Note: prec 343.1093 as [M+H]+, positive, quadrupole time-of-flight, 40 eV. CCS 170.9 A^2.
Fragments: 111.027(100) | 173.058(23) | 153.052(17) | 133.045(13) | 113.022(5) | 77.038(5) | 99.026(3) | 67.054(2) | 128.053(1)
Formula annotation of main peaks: 173.058 C9H8F3+; 133.045 C9H6F+; 111.027 C6H7S+; 77.038 C6H5+
Annotate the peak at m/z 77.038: C6H5+
Neutral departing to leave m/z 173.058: C7H10N2OS
Top-ranked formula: C16H17F3N2OS
Identify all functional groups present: urea; benzene ring; thiophene; trifluoromethyl
Resolved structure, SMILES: s1cccc1CCNC(=O)NC(C)c1cccc(C(F)(F)F)c1
